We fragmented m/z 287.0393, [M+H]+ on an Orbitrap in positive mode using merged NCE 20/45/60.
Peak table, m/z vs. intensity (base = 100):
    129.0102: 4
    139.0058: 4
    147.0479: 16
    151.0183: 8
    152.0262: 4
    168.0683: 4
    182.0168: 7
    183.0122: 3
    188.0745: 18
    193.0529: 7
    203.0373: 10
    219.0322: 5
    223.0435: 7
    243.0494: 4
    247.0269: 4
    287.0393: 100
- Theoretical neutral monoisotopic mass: 286.0321
- Fragment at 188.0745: C11H9FN2+
- What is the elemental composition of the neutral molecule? C12H9ClF2N2O2
- Structure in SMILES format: Cc1nn(-c2ccccc2Cl)c(C(F)F)c1C(=O)O
